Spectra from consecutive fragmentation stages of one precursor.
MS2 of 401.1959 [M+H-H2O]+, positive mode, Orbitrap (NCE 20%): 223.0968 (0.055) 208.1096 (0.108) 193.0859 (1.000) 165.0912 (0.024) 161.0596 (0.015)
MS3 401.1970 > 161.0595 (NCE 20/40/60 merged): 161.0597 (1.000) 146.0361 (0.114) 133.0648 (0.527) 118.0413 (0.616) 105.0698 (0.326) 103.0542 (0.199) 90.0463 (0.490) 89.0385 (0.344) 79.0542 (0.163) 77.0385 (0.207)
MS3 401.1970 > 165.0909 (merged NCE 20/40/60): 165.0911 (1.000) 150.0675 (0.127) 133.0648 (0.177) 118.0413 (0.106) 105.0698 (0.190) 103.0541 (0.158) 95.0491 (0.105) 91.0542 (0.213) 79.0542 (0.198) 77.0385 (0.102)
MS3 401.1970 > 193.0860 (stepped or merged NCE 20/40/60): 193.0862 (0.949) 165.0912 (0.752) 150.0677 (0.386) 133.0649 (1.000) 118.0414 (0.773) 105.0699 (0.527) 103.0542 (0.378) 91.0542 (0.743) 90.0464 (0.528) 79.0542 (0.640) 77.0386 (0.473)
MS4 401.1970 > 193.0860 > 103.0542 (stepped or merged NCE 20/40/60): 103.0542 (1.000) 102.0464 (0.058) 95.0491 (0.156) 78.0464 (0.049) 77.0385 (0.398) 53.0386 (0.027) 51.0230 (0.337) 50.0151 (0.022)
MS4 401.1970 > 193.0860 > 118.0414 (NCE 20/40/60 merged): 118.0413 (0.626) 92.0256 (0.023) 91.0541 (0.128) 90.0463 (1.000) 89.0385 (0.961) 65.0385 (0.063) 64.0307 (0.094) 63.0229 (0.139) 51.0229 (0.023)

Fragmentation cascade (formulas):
C23H29O6+ -(C13H20O4)-> C10H9O2+
C23H29O6+ -(C13H16O4)-> C10H13O2+
C23H29O6+ -(C12H16O3)-> C11H13O3+ -(C3H6O3)-> C8H7+
C23H29O6+ -(C12H16O3)-> C11H13O3+ -(C3H7O2)-> C8H6O+
{"formula": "C23H30O7", "np_class": "Shikimates and Phenylpropanoids; Lignans", "smiles": "C=CCc1cc(OC)c(OC(C)C(O)c2cc(OC)c(OC)c(OC)c2)c(OC)c1", "name": "2-(4-Allyl-2,6-dimethoxyphenoxy)-1-(3,4,5-trimethoxyphenyl)-1-propanol"}
